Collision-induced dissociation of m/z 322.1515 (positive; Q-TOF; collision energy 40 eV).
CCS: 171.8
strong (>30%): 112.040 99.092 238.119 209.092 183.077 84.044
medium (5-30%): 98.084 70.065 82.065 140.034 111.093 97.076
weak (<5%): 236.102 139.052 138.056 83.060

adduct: [M+H]+
formula: C14H19N5O4
smiles: Cc1nc(CN2CCN(C(=O)CN3C(=O)CCC3=O)CC2)no1
name: 1-(2-{4-[(5-methyl-1,2,4-oxadiazol-3-yl)methyl]piperazin-1-yl}-2-oxoethyl)pyrrolidine-2,5-dione
